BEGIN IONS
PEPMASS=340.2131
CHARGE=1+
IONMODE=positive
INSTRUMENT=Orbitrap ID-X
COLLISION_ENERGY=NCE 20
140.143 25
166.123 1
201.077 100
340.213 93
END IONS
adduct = [M+H]+
neutral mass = 339.2059
candidate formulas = C19H25N5O (-0.3 ppm), C15H30FNO6 (+0.3 ppm), C14H25F4N5 (+3.6 ppm), C16H26FN5O2 (-3.6 ppm), C18H29NO5 (+3.7 ppm); 10 CHNOPSFCl formulas within 5 ppm
formula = C19H25N5O
smiles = CC1CCN(C(=O)Nc2cnn(Cc3ccccn3)c2)CC12CCC2
name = 9-methyl-N-{1-[(pyridin-2-yl)methyl]-1H-pyrazol-4-yl}-6-azaspiro[3.5]nonane-6-carboxamide
